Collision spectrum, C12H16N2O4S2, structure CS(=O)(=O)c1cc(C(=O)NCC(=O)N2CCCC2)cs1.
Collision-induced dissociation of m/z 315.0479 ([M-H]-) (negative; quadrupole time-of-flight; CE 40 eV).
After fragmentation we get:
63.9630 4 = O2S-, 78.9865 25 = CH3O2S-, 80.9807 100 = C4HS-, 107.9914 4 = C5H2NS-, 136.9939 28 = C6H3NOS-, 163.9808 5 = C7H2NO2S-, 235.0551 3 = C11H11N2O2S-
